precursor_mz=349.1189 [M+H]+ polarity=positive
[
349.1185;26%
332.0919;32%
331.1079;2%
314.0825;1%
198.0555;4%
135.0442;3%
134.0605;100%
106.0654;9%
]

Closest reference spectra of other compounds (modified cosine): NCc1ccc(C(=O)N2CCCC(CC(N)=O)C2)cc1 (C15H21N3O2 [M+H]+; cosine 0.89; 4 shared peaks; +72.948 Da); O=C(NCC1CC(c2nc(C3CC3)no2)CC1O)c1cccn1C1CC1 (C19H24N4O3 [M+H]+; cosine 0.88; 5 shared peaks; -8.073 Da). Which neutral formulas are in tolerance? C20H16N2O4 (+1.8 ppm), C13H26Cl2O6 (+2.8 ppm), C12H20F4N2O3S (-4.2 ppm), C10H20N8O2S2 (-9.9 ppm); 95 CHNOPSFCl formulas within 10 ppm. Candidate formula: C20H16N2O4. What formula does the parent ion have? C20H17N2O4+. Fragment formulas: 332.0919 C20H14NO4+; 134.0605 C8H8NO+; 106.0654 C7H8N+. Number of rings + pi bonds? 14. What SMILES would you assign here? NC(=O)c1ccc(COC(=O)c2cccnc2Oc2ccccc2)cc1. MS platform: Bruker timsTOF Pro 2. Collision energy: 20 eV. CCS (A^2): 183.9.
